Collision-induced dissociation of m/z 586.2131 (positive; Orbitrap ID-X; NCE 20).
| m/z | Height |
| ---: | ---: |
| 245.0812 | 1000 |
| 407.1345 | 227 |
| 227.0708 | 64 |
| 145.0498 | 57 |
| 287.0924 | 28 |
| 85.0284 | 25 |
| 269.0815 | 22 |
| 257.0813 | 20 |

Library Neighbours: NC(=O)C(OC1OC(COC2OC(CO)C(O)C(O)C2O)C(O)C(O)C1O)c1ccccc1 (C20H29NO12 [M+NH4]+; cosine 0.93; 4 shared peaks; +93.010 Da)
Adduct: [M+NH4]+
Candidate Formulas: C26H32O14 (+0.1 ppm), C21H34F5N2O6PS (-0.5 ppm), C22H34ClFN4O8S (+4.0 ppm); 344 CHNOPSFCl formulas within 5 ppm
Formula: C26H32O14
Fragments: 407.1345 C20H23O9+, 245.0812 C14H13O4+, 227.0708 C14H11O3+
Class: Phenylpropanoids and polyketides > Stilbenes > Stilbene glycosides
Np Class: Shikimates and Phenylpropanoids; Stilbenoids; Monomeric stilbenes
Name: Mulberroside A
Smiles: OCC1OC(Oc2cc(O)cc(C=Cc3ccc(OC4OC(CO)C(O)C(O)C4O)cc3O)c2)C(O)C(O)C1O
Main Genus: Morus
